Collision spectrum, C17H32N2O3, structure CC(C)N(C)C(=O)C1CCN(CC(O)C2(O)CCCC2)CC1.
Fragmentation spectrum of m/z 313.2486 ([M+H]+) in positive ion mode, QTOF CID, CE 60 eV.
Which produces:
ABUNDANT [above 30% of base peak] | 126.0922 / 96.0817
LESS ABUNDANT [5-30%] | 197.1650 / 168.1391 / 154.1230 / 124.0765 / 112.0766 / 108.0812 / 98.0975 / 95.0735 / 94.0662 / 91.0549 / 84.0814 / 82.0659 / 81.0582 / 80.0501 / 79.0551 / 77.0394
LOW ABUNDANCE [below 5%] | 93.0707 / 93.0582
